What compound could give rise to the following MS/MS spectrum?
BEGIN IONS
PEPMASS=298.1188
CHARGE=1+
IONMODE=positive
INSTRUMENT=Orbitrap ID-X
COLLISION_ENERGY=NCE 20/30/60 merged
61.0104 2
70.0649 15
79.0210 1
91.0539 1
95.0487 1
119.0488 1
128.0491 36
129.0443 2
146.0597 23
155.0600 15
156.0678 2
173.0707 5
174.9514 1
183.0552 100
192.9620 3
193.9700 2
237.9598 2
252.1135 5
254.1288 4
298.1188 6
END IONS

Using [M+H]+, the arithmetic 298.1188 - 1.0073 gives 297.1115 Da for M.
Only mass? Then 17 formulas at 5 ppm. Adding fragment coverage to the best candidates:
C8H17ClFN7O2 -0.4 ppm, 86%
C16H15N3O3 +0.6 ppm, 95%
C8H19N5O5S +2.8 ppm, 85%
C10H16N7O2P +4.1 ppm, 93%
best_formula=C16H15N3O3 ppm_error=+0.6 rdbe=11
Candidate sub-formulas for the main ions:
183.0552 C11H7N2O+, loss of C5H9NO2
155.0600 C10H7N2+, loss of C6H9NO3
146.0597 C9H8NO+, loss of C7H8N2O2
128.0491 C9H6N+, loss of C7H10N2O3
70.0649 C4H8N+, loss of C12H8N2O3; pyrrolinium (proline/pyrrolidine immonium)
Substructures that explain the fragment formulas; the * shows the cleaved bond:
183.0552 *C(=O)c1ccc(-c2cncnc2)cc1
155.0600 *c1ccc(-c2cncnc2)cc1
70.0649 *C1CCCN1*
Taken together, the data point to O=C(O)C1CCCN1C(=O)c1ccc(-c2cncnc2)cc1 (C16H15N3O3).
